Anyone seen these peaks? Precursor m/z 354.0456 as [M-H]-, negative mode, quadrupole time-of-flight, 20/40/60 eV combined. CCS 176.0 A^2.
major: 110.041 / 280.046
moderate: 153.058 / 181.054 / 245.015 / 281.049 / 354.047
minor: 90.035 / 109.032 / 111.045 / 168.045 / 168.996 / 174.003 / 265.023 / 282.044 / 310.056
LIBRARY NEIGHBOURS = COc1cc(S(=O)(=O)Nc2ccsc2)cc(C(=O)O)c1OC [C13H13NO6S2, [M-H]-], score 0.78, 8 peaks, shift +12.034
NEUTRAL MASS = 355.0526
FORMULA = C15H14FNO6S
SMILES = COc1cc(S(=O)(=O)Nc2ccccc2F)cc(C(=O)O)c1OC
